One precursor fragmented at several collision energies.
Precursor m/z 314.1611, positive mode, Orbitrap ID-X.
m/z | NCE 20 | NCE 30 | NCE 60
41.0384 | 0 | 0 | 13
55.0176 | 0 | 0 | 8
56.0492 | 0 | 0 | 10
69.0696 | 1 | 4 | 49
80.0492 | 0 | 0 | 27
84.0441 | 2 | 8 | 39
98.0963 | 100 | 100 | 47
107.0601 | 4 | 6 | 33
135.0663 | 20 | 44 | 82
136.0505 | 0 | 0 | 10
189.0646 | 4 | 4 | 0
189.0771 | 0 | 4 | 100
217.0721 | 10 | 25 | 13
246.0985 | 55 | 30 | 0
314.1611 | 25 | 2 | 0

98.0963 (C6H12N+) is most intense at low collision energy but is overtaken by 189.0771 (C9H9N4O+) at high collision energy.
1. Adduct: [M+H]+
2. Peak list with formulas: 246.0985 C11H12N5O2+, 217.0721 C10H9N4O2+, 189.0771 C9H9N4O+, 135.0663 C6H7N4+, 107.0601 C6H7N2+, 98.0963 C6H12N+, 84.0441 C4H6NO+, 80.0492 C5H6N+
3. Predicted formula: C16H19N5O2
4. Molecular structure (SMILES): O=C(Nc1ccc2n[nH]nc2c1)C1CC(=O)N(C2CCCC2)C1
